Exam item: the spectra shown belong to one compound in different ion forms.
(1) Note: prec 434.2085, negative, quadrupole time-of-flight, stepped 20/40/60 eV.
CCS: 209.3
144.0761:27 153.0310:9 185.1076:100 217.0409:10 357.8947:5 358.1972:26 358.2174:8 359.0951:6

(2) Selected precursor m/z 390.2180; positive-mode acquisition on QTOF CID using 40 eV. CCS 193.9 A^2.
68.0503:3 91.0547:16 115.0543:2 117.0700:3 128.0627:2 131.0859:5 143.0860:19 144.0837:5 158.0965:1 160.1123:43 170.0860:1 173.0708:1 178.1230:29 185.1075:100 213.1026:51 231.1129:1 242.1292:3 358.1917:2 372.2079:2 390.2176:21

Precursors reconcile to 389.2103 from 434.2085 as [M+HCOO]-; 389.2107 from 390.2180 as [M+H]+.
Formula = C24H27N3O2
Fragments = from the [M+HCOO]- precursor, 185.1076 C12H13N2-
Name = 2-[4-(3,5-dimethyl-1H-pyrazol-1-yl)phenyl]-1-[3-(hydroxymethyl)-3-phenylpyrrolidin-1-yl]ethan-1-one
Smiles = Cc1cc(C)n(-c2ccc(CC(=O)N3CCC(CO)(c4ccccc4)C3)cc2)n1
